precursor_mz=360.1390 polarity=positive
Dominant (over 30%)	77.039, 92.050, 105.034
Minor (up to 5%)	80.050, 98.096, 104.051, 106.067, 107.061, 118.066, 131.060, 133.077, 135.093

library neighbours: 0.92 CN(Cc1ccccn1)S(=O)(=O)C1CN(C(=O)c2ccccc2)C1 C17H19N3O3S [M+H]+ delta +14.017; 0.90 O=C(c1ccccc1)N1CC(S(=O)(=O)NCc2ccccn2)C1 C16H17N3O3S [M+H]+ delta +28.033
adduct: [M+H]+
neutral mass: 359.1304
candidate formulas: C11H27ClN5O2PS (+1.6 ppm), C18H21N3O3S (+3.8 ppm), C20H19F2NO3 (-4.4 ppm), C20H22ClNO3 (+8.1 ppm); 76 CHNOPSFCl formulas within 10 ppm
formula: C18H21N3O3S
diagnostic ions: 105.034 = benzoyl; 77.039 = phenyl
smiles: CCN(Cc1ccccn1)S(=O)(=O)C1CN(C(=O)c2ccccc2)C1
instrument: Bruker timsTOF Pro 2
collision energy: 60 eV
ccs: 177.1
